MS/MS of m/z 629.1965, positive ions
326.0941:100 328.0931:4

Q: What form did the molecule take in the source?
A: [2M+Na]+
Q: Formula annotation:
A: C15H17N3O2S
Q: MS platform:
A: Bruker timsTOF Pro 2
Q: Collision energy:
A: 20 eV
Q: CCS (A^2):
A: 238.1
